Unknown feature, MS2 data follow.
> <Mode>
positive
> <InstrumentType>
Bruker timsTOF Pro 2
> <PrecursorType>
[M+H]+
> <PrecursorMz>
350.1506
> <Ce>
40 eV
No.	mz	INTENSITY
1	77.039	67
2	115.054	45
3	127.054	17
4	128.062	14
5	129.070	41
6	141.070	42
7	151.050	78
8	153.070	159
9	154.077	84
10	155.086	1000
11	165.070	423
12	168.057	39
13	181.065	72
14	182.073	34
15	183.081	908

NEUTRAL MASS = 349.1426
FRAGMENTS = 183.081 C13H11O+, 165.070 C13H9+, 155.086 C12H11+, 154.077 C12H10+, 153.070 C12H9+
FORMULA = C20H19N3O3
GROUPS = amide, benzene ring
SMILES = Cc1n[nH]c(=O)c(C(=O)NCc2ccccc2Oc2ccccc2)c1C
